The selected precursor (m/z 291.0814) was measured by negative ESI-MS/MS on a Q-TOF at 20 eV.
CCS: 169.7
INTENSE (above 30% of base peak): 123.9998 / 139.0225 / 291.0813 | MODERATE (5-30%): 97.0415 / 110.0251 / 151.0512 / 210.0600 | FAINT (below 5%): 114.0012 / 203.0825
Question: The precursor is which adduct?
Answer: [M-H]-
Question: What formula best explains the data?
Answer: C14H16N2O3S
Question: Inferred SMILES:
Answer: COc1ccc(SC(C)C(=O)Nc2cc(C)no2)cc1
